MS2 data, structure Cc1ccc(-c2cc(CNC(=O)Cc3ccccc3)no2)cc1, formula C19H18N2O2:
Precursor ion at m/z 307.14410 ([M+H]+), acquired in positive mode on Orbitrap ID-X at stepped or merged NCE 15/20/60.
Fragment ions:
189.10219=1.00 = C11H13N2O+
91.05382=0.47 = C7H7+
307.14455=0.19 = C19H19N2O2+
119.04867=0.11 = C8H7O+
117.06938=0.09
144.08035=0.07 = C10H10N+
289.13392=0.05 = C19H17N2O+
120.08062=0.03 = C8H10N+
